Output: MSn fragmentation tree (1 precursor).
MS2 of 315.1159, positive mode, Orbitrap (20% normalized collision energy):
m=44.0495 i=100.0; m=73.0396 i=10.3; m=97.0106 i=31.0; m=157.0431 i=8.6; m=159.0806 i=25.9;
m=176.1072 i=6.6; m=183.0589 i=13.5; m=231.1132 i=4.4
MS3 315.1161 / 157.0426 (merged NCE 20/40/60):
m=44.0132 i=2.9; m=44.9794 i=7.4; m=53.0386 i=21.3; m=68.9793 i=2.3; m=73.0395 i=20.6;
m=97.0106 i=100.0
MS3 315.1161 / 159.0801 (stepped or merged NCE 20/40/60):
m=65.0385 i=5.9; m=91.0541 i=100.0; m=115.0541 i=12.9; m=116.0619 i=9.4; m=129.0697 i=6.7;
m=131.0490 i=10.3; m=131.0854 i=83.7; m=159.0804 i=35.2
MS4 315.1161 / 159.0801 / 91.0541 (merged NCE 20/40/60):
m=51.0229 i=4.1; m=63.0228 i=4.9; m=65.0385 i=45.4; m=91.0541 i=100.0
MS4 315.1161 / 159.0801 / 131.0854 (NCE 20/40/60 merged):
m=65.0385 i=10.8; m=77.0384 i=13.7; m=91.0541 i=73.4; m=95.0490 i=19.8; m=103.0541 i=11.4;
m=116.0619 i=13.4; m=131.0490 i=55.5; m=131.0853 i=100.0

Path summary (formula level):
C17H19N2O2S+, minus C11H10O gives C6H9N2OS+
C17H19N2O2S+, minus C6H8N2OS gives C11H11O+, minus C4H4O gives C7H7+
C17H19N2O2S+, minus C6H8N2OS gives C11H11O+, minus CO gives C10H11+
Question: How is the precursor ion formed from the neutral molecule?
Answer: [M+H]+
Question: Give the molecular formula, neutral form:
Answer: C17H18N2O2S
Question: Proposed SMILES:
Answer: c1ccc(CNC(=O)NC(C)Cc2cc3ccccc3o2)s1
